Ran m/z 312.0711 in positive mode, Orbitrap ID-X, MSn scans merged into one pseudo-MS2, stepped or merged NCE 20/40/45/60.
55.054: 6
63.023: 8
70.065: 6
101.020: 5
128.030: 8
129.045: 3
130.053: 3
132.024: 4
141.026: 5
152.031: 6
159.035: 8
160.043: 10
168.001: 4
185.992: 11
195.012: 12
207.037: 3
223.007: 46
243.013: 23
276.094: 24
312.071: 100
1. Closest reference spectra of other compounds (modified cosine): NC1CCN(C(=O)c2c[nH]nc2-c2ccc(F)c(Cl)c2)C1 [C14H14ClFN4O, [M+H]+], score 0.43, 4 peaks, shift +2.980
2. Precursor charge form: [M+H]+
3. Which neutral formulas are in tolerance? C14H12ClF2N3O (+0.4 ppm), C8H18N5O2PS2 (-0.4 ppm), C12H11F2N5OS (-4.5 ppm); 28 CHNOPSFCl formulas within 5 ppm
4. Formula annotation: C14H12ClF2N3O
5. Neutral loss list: ClH (hydrogen chloride) to 276.094
6. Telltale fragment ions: 70.065 = pyrrolinium (proline/pyrrolidine immonium)
7. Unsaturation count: 9
8. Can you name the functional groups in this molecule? benzene ring, pyrrolidine, aryl fluoride, aryl chloride
9. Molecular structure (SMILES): O=c1c(Cl)c(N2CCCC2)cnn1-c1ccc(F)cc1F
